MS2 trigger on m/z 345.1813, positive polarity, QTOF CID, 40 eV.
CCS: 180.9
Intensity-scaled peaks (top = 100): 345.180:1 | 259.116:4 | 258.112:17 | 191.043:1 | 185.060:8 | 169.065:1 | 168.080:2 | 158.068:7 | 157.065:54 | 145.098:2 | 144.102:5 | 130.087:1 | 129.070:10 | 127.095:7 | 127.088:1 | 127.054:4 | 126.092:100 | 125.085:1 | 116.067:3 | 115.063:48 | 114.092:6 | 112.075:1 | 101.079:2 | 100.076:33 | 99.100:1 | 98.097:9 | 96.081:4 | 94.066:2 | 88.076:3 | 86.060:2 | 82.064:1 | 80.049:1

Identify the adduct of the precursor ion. [M+H]+. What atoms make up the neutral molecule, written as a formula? C19H24N2O4. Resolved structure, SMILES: O=C(COc1ccc2ccccc2c1)NCC(O)CN1CCOCC1.
